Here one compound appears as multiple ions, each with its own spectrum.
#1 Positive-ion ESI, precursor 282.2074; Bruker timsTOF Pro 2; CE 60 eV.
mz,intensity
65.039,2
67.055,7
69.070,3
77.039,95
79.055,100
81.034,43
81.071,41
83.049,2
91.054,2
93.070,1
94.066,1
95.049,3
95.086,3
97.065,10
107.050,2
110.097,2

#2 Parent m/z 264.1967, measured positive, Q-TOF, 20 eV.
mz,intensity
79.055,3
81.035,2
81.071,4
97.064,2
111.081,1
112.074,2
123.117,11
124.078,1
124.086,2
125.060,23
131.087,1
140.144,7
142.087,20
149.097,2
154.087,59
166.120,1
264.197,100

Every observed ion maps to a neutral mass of 281.2001 from 282.2074 as [M+H]+, 281.2000 from 264.1967 as [M+H-H2O]+.
- Formula: C16H27NO3
- Major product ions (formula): from the [M+H]+ precursor, 97.065 C6H9O+, 81.071 C6H9+, 81.034 C5H5O+, 79.055 C6H7+, 77.039 C6H5+
- Canonical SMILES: O=C(NCC(CO)C1CCCCC1)C1CC2CCC1O2
